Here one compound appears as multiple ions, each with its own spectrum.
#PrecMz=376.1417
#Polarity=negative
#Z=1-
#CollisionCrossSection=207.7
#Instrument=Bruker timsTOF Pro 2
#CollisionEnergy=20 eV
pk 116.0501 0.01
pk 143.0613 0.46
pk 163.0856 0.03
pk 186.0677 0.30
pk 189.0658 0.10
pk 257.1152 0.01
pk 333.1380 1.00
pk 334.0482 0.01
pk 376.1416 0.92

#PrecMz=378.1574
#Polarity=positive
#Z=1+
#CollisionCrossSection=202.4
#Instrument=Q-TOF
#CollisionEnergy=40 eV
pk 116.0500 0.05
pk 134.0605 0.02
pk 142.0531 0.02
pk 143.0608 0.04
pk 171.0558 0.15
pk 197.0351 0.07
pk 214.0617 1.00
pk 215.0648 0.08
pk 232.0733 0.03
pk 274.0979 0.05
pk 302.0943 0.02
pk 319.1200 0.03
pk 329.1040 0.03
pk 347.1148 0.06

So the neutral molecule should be 377.1490 from 376.1417 as [M-H]-, 377.1501 from 378.1574 as [M+H]+.
{"formula": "C20H19N5O3", "fragments": "from the [M-H]- precursor, 333.1380 C19H17N4O2-; 189.0658 C10H9N2O2-; 186.0677 C10H8N3O-; 143.0613 C9H7N2-", "smiles": "CNC(=O)c1ccc(C)c(NC(=O)c2cc(C(N)=O)n(-c3ccccc3)n2)c1"}
